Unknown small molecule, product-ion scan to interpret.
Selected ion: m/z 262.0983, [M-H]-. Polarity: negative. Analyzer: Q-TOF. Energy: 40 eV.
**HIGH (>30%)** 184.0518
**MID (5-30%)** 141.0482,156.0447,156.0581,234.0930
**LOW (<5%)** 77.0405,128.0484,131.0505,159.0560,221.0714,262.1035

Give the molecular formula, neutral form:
C16H13N3O
Assigned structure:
O=C(Nc1ccc(-c2cc[nH]n2)cc1)c1ccccc1
